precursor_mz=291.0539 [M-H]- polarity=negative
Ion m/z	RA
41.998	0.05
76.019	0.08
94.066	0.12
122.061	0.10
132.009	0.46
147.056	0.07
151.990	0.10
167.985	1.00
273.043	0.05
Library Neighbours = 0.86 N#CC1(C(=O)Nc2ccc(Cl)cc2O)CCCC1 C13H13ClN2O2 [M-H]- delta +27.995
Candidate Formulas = C13H13N2O4P (-0.4 ppm), C14H13ClN2O3 (-1.0 ppm), C10H17ClF3O2P (+1.7 ppm), C7H12F4N4O2S (-1.8 ppm), C9H10F2N4O5 (-2.6 ppm); 27 CHNOPSFCl formulas within 5 ppm
Formula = C14H13ClN2O3
Fragments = 167.985 C7H3ClNO2-; 132.009 C7H2NO2-; 94.066 C6H8N-
Smiles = CCc1cc(C(=O)Nc2ccc(Cl)cc2O)cc(=O)[nH]1
Instrument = Orbitrap ID-X
Collision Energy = NCE 60%
